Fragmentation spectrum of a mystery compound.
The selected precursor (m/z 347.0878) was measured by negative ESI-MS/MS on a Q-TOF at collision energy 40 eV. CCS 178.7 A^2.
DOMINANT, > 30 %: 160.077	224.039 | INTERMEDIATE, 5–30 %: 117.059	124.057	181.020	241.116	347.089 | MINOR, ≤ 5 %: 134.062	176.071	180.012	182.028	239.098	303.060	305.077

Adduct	[M-H]-
Neutral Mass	348.0944
Precursor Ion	C17H16FN2O3S-
Fragments	224.039 C10H10NO3S-, 182.028 C8H8NO2S-, 160.077 C10H10NO-, 124.057 C7H7FN-, 117.059 C8H7N-
Formula	C17H17FN2O3S
Rdbe	10
Groups	amide; aniline nitrogen; sulfonamide; benzene ring; aryl fluoride
Smiles	c1(NS(=O)(=O)c2ccc3c(c2)N(C(C)=O)CC3)ccc(F)cc1C
Name	1-acetyl-N-(4-fluoro-2-methylphenyl)-2,3-dihydro-1H-indole-6-sulfonamide
